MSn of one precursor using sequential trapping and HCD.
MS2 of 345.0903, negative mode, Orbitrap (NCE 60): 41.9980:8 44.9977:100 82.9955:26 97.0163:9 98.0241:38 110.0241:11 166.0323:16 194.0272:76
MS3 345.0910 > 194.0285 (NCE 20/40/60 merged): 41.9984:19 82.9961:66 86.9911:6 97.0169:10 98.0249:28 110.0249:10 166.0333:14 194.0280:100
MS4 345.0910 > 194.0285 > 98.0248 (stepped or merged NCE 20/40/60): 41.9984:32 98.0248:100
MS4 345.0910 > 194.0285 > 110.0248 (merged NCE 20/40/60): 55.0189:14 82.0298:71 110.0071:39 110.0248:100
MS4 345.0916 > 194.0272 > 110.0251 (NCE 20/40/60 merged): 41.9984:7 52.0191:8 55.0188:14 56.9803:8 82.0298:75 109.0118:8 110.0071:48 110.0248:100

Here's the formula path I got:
C17H17N2O4S- -(C8H9NO2)-> C9H8NO2S- -(C5H4S)-> C4H4NO2-
C17H17N2O4S- -(C8H9NO2)-> C9H8NO2S- -(C4H4S)-> C5H4NO2-
C17H17N2O4S- -(C8H9NO2)-> C9H8NO2S- -(C4H4S)-> C5H4NO2-
1. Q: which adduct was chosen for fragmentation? [M+HCOO]-
2. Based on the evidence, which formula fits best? C16H16N2O2S
3. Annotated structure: s1cccc1CNC(=O)C1CC(=O)N(c2ccccc2)C1
